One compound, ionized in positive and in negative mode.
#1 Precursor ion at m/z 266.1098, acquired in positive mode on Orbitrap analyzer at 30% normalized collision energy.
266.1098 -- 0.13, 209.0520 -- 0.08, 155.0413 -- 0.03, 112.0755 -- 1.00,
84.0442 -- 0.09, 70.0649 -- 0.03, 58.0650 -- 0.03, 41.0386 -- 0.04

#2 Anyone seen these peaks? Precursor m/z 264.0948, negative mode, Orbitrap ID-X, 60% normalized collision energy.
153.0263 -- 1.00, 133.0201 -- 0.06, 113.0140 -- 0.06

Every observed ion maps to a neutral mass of 265.1025 from 266.1098 as [M+H]+, 265.1021 from 264.0948 as [M-H]-.
Molecular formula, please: C13H13F2N3O. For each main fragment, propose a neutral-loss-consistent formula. from the [M-H]- precursor, 153.0263 C7H3F2N2-, 133.0201 C7H2FN2-, 113.0140 C7HN2-. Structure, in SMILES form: O=C(CCn1cnc2cc(F)c(F)cc21)NC1CC1.
